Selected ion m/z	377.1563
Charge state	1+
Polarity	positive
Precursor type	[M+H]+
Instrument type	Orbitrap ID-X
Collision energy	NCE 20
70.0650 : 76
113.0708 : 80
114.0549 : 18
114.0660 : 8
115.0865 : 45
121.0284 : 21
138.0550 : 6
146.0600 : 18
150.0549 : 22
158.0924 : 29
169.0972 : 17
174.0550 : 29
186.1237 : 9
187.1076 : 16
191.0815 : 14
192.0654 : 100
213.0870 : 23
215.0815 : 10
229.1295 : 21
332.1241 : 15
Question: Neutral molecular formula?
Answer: C16H20N6O5
Question: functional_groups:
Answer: carboxylic acid, amide, urea, benzene ring
Question: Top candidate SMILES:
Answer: NC(=O)NCCCC(NC(=O)CCn1nnc2ccccc2c1=O)C(=O)O
